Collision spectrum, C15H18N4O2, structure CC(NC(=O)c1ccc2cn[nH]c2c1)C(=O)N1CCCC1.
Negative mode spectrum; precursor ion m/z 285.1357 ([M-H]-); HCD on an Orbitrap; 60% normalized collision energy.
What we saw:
41.998 19 CNO-
91.030 22
116.037 55 C7H4N2-
117.045 100 C7H5N2-
142.040 17 C8H4N3-
143.061 26
155.048 12 C9H5N3-
171.043 9 C9H5N3O-
172.051 7 C9H6N3O-
186.066 63 C10H8N3O-
199.038 8 C10H5N3O2-
214.062 8 C11H8N3O2-
